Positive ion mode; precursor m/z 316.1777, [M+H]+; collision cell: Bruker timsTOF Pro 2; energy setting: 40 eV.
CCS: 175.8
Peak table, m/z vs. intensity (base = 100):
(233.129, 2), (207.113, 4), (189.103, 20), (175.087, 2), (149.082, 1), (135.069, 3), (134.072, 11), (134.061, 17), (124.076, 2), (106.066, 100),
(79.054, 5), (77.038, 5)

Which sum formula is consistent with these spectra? C16H21N5O2
Proposed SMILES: COC1CC(c2nc(C)n[nH]2)N(C(=O)c2cc(C)c(C)cn2)C1
